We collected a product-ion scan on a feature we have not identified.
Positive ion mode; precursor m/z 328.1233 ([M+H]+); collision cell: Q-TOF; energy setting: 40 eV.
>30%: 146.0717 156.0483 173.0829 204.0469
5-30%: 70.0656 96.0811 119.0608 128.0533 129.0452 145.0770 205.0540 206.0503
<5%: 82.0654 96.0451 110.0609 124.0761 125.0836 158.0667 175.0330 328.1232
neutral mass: 327.1154
fragments: 205.0540 C9H9N4S+, 173.0829 C9H9N4+, 156.0483 C7H10NOS+, 128.0533 C6H10NS+, 70.0656 C4H8N+
formula: C16H17N5OS
groups: lactam; thioether; benzene ring; imidazole
smiles: Cn1c2ccccc2n2c(SC3CCN(C4CC4)C3=O)nnc12
